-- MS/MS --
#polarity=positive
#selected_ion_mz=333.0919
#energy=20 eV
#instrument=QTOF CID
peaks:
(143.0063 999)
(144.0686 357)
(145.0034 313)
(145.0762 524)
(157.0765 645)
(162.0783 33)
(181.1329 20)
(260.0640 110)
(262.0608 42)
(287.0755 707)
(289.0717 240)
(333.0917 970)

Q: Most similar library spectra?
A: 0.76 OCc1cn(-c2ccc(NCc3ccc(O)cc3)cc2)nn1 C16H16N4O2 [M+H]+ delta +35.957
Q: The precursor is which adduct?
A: [M+H]+
Q: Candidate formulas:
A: C21H13FO3 (-0.7 ppm), C13H17FN2O5S (+1.2 ppm), C16H14ClFN4O (+1.8 ppm), C11H22FO6PS (-3.8 ppm), C18H17ClO4 (+9.3 ppm); 87 CHNOPSFCl formulas within 10 ppm
Q: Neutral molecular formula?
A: C16H14ClFN4O
Q: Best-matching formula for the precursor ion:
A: C16H15ClFN4O+
Q: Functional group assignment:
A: alcohol; aniline nitrogen; benzene ring; aryl fluoride; aryl chloride
Q: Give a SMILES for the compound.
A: OCc1cn(-c2ccc(NCc3ccc(F)c(Cl)c3)cc2)nn1
Q: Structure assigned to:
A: [1-(4-{[(3-chloro-4-fluorophenyl)methyl]amino}phenyl)-1H-1,2,3-triazol-4-yl]methanol
